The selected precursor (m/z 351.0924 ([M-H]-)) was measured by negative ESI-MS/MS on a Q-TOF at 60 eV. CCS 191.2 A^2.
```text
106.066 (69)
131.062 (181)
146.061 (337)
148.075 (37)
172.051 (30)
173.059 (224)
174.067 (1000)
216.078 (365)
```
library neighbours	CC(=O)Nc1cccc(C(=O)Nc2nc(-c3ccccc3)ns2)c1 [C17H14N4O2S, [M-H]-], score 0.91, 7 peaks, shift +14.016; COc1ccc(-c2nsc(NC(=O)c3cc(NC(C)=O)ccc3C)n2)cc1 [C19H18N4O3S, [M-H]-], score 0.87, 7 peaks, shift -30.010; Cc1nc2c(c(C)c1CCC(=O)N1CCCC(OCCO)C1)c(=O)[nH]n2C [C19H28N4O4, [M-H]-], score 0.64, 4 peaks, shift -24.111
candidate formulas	C18H16N4O2S (+0.8 ppm), C15H17FN4O3S (-2.5 ppm), C12H21ClN4O4S (+7.0 ppm), C16H15F3N4S (+7.7 ppm); 109 CHNOPSFCl formulas within 10 ppm
formula	C18H16N4O2S
fragments	148.075 C9H10NO-, 146.061 C9H8NO-, 131.062 C8H7N2-, 106.066 C7H8N-
groups	amide; benzene ring
smiles	CC(=O)Nc1cc(C(=O)Nc2nc(-c3ccccc3)ns2)ccc1C
